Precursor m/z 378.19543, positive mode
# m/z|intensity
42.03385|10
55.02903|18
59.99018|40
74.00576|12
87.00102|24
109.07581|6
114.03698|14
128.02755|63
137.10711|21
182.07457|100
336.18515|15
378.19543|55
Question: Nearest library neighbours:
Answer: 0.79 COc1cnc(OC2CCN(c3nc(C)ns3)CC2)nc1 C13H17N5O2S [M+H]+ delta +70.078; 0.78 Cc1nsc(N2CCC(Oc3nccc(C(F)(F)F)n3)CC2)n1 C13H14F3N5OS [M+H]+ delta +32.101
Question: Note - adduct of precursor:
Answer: [M+H]+
Question: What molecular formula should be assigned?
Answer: C18H27N5O2S
Question: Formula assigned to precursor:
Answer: C18H28N5O2S+
Question: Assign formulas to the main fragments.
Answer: 336.18515 C16H26N5OS+, 182.07457 C8H12N3S+, 137.10711 C8H13N2+, 128.02755 C4H6N3S+, 109.07581 C6H9N2+, 87.00102 C2H3N2S+, 42.03385 C2H4N+
Question: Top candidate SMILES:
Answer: C1(OCC#CCN2CCN(C(C)=O)CC2)CCN(c2nc(C)ns2)CC1
Question: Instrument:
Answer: Orbitrap ID-X, MSn scans merged into one pseudo-MS2
Question: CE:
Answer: NCE 20/40/45/60 merged
